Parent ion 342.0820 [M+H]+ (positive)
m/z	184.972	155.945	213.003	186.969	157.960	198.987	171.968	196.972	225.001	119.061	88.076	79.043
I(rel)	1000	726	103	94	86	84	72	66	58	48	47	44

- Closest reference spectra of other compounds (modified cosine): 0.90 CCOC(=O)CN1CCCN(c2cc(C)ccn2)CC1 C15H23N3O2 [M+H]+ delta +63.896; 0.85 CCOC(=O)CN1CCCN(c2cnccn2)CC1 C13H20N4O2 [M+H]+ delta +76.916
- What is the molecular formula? C14H20BrN3O2
- Can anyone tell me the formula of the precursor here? C14H21BrN3O2+
- Which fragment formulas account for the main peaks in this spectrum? 225.001 C9H10BrN2+, 213.003 C8H10BrN2+, 198.987 C7H8BrN2+, 196.972 C7H6BrN2+, 184.972 C6H6BrN2+, 157.960 C5H5BrN+, 155.945 C5H3BrN+, 119.061 C7H7N2+
- Tentative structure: CCOC(=O)CN1CCCN(c2ccc(Br)cn2)CC1
- Instrument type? Bruker timsTOF Pro 2
- Which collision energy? 60 eV
- Collision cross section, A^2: 169.1
